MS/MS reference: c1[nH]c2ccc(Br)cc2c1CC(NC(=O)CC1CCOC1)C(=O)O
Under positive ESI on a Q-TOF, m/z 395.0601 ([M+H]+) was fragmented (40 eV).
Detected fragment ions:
Tall (30-100%): m/z 69.0338 [C4H5O+],223.9707,225.9731,239.0001,265.9781
Medium (5-30%): m/z 143.0743 [C10H9N+],266.9814,267.9795
